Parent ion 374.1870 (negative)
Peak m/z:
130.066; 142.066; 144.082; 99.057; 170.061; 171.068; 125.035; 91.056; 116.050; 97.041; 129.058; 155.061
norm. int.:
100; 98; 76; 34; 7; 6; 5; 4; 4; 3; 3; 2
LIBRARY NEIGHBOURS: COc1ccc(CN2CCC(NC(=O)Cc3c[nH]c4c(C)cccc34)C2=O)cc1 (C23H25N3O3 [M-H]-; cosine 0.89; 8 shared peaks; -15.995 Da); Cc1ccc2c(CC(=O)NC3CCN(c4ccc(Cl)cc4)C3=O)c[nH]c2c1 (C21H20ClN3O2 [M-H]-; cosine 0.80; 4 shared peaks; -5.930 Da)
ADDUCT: [M-H]-
FORMULA: C23H25N3O2
NAME: 2-(7-methyl-1H-indol-3-yl)-N-{1-[(4-methylphenyl)methyl]-2-oxopyrrolidin-3-yl}acetamide
SMILES: Cc1ccc(CN2CCC(NC(=O)Cc3c[nH]c4c(C)cccc34)C2=O)cc1
INSTRUMENT: Bruker timsTOF Pro 2
COLLISION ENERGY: 60 eV
CCS: 187.8
